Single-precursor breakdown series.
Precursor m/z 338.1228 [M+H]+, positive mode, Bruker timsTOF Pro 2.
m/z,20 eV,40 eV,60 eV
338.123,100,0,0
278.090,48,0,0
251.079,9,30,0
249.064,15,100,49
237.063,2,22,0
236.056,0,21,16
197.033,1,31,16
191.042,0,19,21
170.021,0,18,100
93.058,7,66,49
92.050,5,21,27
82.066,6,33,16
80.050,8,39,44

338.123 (C15H15F3N5O+) dominates at low energy and 170.021 (C8H3F3N+) at high energy.
FORMULA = C15H14F3N5O
SMILES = COC1CN(c2ccc(C#N)c(C(F)(F)F)c2)CC1c1c[nH]nn1
